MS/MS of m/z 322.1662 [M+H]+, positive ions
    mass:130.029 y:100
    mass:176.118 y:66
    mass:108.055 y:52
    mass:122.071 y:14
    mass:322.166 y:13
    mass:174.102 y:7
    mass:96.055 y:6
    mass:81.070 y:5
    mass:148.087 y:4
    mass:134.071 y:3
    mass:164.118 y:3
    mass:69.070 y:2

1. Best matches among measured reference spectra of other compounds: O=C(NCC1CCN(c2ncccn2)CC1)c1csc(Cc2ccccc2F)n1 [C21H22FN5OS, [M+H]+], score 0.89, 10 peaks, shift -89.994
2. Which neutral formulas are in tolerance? C18H19N5O (-0.1 ppm), C10H20F5N5O (+0.4 ppm), C18H27NS2 (+1.3 ppm), C12H24ClF4N3 (-1.8 ppm), C15H25F2NO2S (+4.7 ppm); 13 CHNOPSFCl formulas within 5 ppm
3. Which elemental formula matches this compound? C18H19N5O
4. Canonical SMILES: N#Cc1ccc(C(=O)NCC2CCN(c3ncccn3)CC2)cc1
5. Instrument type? Orbitrap ID-X
6. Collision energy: 45% (normalized)
